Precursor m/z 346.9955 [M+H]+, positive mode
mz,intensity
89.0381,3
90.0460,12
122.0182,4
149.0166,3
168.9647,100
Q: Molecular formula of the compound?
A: C14H11BrN4S
Q: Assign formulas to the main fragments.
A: 168.9647 C7H6Br+, 122.0182 C7H6S+, 90.0460 C7H6+, 89.0381 C7H5+
Q: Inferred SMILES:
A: Brc1ccc(CSc2ccc(-n3cccn3)nn2)cc1
Q: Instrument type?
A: Orbitrap ID-X
Q: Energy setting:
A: NCE 60
